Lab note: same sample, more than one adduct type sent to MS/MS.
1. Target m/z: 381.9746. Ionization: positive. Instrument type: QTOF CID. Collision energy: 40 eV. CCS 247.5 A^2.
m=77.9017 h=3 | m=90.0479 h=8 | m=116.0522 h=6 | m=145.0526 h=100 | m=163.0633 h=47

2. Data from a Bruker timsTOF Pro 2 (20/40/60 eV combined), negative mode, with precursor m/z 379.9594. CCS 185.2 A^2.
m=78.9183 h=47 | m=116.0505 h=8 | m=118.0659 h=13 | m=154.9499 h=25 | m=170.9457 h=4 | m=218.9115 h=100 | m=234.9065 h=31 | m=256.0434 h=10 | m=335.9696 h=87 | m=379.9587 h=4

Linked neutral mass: 380.9673 from 381.9746 as [M+H]+; 380.9667 from 379.9594 as [M-H]-
Q: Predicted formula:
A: C15H12BrNO4S
Q: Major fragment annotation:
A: from the [M-H]- precursor, 335.9696 C14H11BrNO2S-; 218.9115 C6H4BrO2S-; 154.9499 C6H4Br-; 118.0659 C8H8N-; 78.9183 Br-
Q: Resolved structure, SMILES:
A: O=C(O)c1cccc2c1N(S(=O)(=O)c1ccc(Br)cc1)CC2
